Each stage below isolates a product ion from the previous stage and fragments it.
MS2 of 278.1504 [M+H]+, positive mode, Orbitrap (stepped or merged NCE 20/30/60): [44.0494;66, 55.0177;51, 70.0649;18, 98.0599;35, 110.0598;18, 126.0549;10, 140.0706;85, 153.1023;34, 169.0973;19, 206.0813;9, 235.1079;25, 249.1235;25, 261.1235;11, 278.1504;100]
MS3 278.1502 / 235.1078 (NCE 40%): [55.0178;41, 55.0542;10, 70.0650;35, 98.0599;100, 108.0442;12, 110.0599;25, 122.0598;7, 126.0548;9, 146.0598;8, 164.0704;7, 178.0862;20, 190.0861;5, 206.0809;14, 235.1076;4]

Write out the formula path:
C14H20N3O3+, minus C2H5N gives C12H15N2O3+
Q: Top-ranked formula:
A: C14H19N3O3
Q: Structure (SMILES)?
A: NCCOc1ccc(NC(=O)C2CCC(=O)NC2)cc1
